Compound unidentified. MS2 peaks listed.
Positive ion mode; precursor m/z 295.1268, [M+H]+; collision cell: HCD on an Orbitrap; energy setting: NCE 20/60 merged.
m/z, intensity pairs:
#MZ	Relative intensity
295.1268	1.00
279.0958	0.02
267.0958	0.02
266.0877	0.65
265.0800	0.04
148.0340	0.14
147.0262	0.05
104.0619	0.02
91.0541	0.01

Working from [M+H]+: M = 295.1268 - 1.0073 = 294.1195 Da.
Accurate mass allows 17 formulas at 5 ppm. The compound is C18H18N2S (+1.5 ppm, 11 rings plus double bonds).
Sub-formulas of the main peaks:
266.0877 C16H14N2S+, loss of C2H5
265.0800 C16H13N2S+, loss of C2H6
Fragments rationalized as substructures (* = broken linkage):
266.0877 *Cc1cc(-c2nc(-c3ccc(C)cc3)cs2)ccn1
265.0800 *Cc1cc(-c2nc(-c3ccc(C)cc3)cs2)ccn1
The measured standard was Fatostatin (C18H18N2S), SMILES CCCc1cc(-c2nc(-c3ccc(C)cc3)cs2)ccn1.
